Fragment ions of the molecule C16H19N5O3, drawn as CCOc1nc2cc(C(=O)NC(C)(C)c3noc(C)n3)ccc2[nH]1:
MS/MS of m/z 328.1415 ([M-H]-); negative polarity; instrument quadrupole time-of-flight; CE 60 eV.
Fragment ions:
{"m_z": [83.0250, 131.0251, 132.0334, 133.0411, 145.0408, 146.0488, 158.0360, 159.0201, 171.0563, 172.0651, 173.0710, 200.0466, 214.0619, 215.0703, 216.0782],
 "ab": [78, 69, 100, 88, 3, 8, 7, 14, 2, 4, 8, 4, 3, 21, 15],
 "ann": ["C3H3N2O-", "C7H3N2O-", "", "C7H5N2O-", "C8H5N2O-", "", "C8H4N3O-", "C8H3N2O2-", "C10H7N2O-", "", "C10H9N2O-", "", "C11H8N3O2-", "", "C11H10N3O2-"]}
